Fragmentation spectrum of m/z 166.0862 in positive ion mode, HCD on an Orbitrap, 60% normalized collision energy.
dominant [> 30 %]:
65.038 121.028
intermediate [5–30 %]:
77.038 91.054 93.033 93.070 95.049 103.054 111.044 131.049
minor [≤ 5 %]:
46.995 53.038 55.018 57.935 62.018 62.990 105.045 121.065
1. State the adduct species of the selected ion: [M+H]+
2. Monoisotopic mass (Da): 165.0790
3. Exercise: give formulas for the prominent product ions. 121.028 C7H5O2+, 95.049 C6H7O+, 65.038 C5H5+
4. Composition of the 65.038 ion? C5H5+
5. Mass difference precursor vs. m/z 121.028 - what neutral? C2H7N
6. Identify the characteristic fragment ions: 77.038 = phenyl
7. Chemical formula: C9H11NO2
8. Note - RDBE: 5
9. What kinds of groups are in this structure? amide, benzene ring
10. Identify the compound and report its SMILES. c1ccc(C(N)=O)c(OCC)c1
11. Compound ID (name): 2-ETHOXYBENZAMIDE
